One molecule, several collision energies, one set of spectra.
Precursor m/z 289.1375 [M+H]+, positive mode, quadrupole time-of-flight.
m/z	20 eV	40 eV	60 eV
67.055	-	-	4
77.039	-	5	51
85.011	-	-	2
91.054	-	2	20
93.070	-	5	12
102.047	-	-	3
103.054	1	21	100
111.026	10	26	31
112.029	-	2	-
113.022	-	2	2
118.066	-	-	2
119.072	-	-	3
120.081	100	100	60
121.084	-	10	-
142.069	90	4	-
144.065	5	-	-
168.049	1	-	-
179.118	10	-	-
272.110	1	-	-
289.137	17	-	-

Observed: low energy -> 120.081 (C8H10N+) base peak; high energy -> 103.054 (C8H7+) base peak.
Fragments: 142.069 C7H12NS+; 120.081 C8H10N+; 111.026 C6H7S+; 103.054 C8H7+; 93.070 C7H9+; 91.054 C7H7+; 77.039 C6H5+
Formula: C16H20N2OS
Smiles: CN(CCc1cccs1)C(=O)C(N)Cc1ccccc1
Name: 2-amino-N-methyl-3-phenyl-N-[2-(thiophen-2-yl)ethyl]propanamide
